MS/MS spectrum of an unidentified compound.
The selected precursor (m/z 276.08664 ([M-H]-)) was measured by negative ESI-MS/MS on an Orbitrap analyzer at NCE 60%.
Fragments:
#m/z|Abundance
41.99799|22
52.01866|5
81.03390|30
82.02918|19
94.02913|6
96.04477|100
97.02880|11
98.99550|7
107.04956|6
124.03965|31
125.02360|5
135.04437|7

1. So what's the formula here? C14H15NO5
2. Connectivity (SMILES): O=C1CCC(C(=O)O)N(C(=O)OCc2ccccc2)C1
